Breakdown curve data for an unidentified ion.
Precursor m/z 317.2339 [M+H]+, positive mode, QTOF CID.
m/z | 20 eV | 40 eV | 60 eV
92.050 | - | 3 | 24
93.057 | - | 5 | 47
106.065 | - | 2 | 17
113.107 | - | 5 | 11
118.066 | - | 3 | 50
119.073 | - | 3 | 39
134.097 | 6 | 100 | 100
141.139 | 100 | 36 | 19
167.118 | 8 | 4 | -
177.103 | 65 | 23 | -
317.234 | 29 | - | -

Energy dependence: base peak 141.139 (C8H17N2+) at low CE -> 134.097 (C9H12N+) at high CE.
{"fragments": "177.103 C10H13N2O+, 141.139 C8H17N2+, 134.097 C9H12N+, 119.073 C8H9N+, 118.066 C8H8N+, 113.107 C6H13N2+, 106.065 C7H8N+, 93.057 C6H7N+", "formula": "C18H28N4O", "smiles": "CC(C)C(NC(=O)N1CCC2CCC(C1)N2C)c1ccccn1"}
